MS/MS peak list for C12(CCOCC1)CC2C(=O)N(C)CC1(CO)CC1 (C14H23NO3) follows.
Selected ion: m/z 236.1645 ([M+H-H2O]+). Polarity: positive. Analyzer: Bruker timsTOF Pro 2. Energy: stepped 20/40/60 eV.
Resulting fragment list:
# large, > 30 %
77.039 [C6H5+] 91.054 [C7H7+] 93.070 [C7H9+] 236.165 [C14H22NO2+]
# medium, 5–30 %
98.097 [C6H12N+] 139.076 [C8H11O2+]
# small, ≤ 5 %
70.065 [C4H8N+] 79.054 [C6H7+] 81.070 [C6H9+] 95.049 [C6H7O+]
